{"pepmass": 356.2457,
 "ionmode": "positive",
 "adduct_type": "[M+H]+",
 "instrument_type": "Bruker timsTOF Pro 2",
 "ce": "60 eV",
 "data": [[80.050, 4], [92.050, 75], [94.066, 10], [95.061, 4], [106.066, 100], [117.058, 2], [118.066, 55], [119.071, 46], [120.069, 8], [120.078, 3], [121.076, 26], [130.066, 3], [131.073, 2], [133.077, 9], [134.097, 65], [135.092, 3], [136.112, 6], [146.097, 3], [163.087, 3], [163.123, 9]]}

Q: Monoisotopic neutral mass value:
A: 355.2372
Q: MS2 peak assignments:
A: 134.097 C9H12N+, 106.066 C7H8N+, 92.050 C6H6N+
Q: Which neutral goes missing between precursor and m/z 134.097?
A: C11H18N4O
Q: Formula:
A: C20H29N5O
Q: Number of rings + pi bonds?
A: 9
Q: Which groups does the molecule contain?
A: lactam; secondary amine; pyridine; pyrazole
Q: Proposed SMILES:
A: N(CC1CCC(=O)N(C)C1c1cnn(C)c1)C(CCC)c1cccnc1
